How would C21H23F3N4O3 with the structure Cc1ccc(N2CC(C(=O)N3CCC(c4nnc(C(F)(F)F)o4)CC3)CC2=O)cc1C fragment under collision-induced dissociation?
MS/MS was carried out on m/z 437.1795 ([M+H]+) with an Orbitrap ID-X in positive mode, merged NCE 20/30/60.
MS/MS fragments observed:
105.070 | 0.02; 134.096 | 1.00; 256.105 | 0.02; 258.121 | 0.02; 284.101 | 0.16; 304.090 | 0.15; 437.179 | 0.16
